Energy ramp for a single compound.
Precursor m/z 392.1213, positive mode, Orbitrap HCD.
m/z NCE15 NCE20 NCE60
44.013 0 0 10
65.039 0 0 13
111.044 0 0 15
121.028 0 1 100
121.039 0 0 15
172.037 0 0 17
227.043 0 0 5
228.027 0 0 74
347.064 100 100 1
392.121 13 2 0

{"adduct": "[M+H]+", "fragments": "347.064 C17H10F3N2O3+, 228.027 C10H5F3NO2+, 172.037 C8H5F3N+, 44.013 CH2NO+", "formula": "C19H16F3N3O3", "smiles": "C(=O)(NCC)c1ccc(NC(=O)c2cc3c(C(F)(F)F)cc(C)nc3o2)cc1"}
